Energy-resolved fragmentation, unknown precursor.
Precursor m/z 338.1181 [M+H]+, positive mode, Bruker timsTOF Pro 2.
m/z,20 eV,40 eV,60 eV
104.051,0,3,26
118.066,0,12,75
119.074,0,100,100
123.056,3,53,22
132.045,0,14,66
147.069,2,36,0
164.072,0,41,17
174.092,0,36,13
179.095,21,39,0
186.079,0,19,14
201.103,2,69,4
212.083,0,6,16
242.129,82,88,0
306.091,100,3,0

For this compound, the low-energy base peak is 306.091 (C14H16N3O3S+) and the high-energy base peak is 119.074 (C8H9N+).
Question: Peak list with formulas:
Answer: 306.091 C14H16N3O3S+, 179.095 C10H13NO2+, 164.072 C9H10NO2+, 147.069 C9H9NO+, 132.045 C8H6NO+, 119.074 C8H9N+, 118.066 C8H8N+, 104.051 C7H6N+
Question: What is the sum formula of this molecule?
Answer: C15H19N3O4S
Question: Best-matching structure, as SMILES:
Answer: CCc1cccc(C(=O)OC)c1NS(=O)(=O)c1cn(C)c(C)n1
Question: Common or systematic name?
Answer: methyl 2-(1,2-dimethyl-1H-imidazole-4-sulfonamido)-3-ethylbenzoate
